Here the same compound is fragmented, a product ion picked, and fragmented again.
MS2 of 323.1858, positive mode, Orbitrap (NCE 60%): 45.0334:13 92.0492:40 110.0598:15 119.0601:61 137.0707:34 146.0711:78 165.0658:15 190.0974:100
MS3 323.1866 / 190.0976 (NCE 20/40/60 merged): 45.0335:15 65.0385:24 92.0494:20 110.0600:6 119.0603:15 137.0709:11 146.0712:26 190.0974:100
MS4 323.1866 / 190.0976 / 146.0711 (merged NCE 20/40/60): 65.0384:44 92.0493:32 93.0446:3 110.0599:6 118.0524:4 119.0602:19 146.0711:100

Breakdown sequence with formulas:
C19H23N4O+, minus C9H11N gives C10H12N3O+, minus C2H4O gives C8H8N3+
{"adduct": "[M+H]+", "formula": "C19H22N4O", "smiles": "O=C(NCCN1CCc2ccccc2C1)c1cc(C2CC2)ncn1"}
